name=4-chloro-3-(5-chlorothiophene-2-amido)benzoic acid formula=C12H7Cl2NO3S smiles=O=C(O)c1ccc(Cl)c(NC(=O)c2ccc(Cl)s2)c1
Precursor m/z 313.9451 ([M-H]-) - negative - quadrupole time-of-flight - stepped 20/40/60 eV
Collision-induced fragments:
> 30 %: [80.9811 [C4HS-] / 151.9910 [C7H3ClNO-] / 195.9811 [C8H3ClNO3-] / 233.9794 [C11H5ClNOS-] / 277.9697 [C12H5ClNO3S-] / 313.9461 [C12H6Cl2NO3S-]]
5–30 %: [116.9568 [C4H2ClS-]]
